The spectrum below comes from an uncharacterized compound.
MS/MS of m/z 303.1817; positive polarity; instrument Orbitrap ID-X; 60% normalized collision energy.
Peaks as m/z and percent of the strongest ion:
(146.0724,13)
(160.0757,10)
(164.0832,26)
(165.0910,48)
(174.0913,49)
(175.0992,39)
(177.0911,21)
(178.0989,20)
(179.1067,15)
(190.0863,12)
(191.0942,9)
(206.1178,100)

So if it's [M+H]+, the molecule itself is 303.1817 - 1.0073 = 302.1744 Da.
Formula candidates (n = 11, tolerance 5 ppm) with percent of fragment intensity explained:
C16H22N4O2 +0.5 ppm, 100%
C9H22N10S -1.8 ppm, 69%
C11H23ClN8 +3.3 ppm, 55%
Annotation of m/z 174.0913 as C11H12NO+ requires C16H22N4O2; C9H22N10S cannot supply it.
The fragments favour C16H22N4O2 (+0.5 ppm; RDBE 8).
Which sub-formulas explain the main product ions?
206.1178 C12H16NO2+, loss of C4H7N3
179.1067 C11H15O2+, loss of C5H8N4
178.0989 C11H14O2+, loss of C5H9N4
177.0911 C11H13O2+, loss of C5H10N4
175.0992 C11H13NO+, loss of C5H10N3O
174.0913 C11H12NO+, loss of C5H11N3O
165.0910 C10H13O2+, loss of C6H10N4
164.0832 C10H12O2+, loss of C6H11N4
146.0724 C10H10O+, loss of C6H13N4O
Fragments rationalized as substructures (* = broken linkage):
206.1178 *CN1CCc2cc(OC)c(OC)cc2C1
179.1067 *CCc1cc(OC)c(OC)cc1C*
178.0989 *CCc1cc(OC)c(OC)cc1C*
177.0911 *CCc1cc(OC)c(OC)cc1C*
Pretty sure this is COc1cc2c(cc1OC)CN(Cc1nnc(C)n1C)CC2 - formula checks out as C16H22N4O2.
